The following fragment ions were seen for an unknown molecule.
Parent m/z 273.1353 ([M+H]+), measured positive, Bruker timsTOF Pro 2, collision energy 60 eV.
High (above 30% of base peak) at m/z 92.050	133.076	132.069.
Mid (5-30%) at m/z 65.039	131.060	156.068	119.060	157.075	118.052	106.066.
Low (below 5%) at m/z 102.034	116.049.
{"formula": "C14H16N4O2", "groups": "amide; benzene ring; pyrazole", "smiles": "c1cc(C)n(-c2ccccc2NC(=O)CNC(C)=O)n1"}
